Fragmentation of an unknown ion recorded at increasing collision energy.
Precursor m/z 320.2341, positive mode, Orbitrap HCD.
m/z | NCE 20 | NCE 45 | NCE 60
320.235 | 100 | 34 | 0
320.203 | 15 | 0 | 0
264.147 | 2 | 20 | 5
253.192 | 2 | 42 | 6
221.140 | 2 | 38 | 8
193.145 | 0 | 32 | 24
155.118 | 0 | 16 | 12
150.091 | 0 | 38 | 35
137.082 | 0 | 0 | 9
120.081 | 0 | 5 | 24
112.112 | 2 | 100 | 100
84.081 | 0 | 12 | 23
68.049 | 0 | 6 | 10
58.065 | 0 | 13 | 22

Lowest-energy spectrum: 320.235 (C18H30N3O2+) on top. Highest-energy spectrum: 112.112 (C7H14N+) on top.
ADDUCT: [M+H]+
FRAGMENTS: 221.140 C13H19NO2+; 193.145 C12H19NO+; 155.118 C8H15N2O+; 150.091 C9H12NO+; 120.081 C8H10N+; 112.112 C7H14N+; 84.081 C5H10N+; 68.049 C4H6N+
FORMULA: C18H29N3O2
SMILES: CCN1CCCC1CNC(=O)CC1(n2cccc2)CCOCC1
